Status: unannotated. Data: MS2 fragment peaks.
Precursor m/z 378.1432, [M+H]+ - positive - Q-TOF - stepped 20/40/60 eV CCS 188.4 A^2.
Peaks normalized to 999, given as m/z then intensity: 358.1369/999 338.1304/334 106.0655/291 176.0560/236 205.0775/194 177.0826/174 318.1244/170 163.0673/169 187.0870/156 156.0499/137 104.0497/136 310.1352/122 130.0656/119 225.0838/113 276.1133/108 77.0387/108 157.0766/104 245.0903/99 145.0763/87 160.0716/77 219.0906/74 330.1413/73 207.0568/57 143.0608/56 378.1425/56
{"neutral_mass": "377.1351", "formula": "C19H18F3N3O2", "rdbe": "11", "groups": "amide; lactam; aniline nitrogen; benzene ring; trifluoromethyl", "smiles": "CC(=O)Nc1ccc(NC2CCN(c3ccccc3)C2=O)c(C(F)(F)F)c1", "name": "N-{4-[(2-oxo-1-phenylpyrrolidin-3-yl)amino]-3-(trifluoromethyl)phenyl}acetamide"}
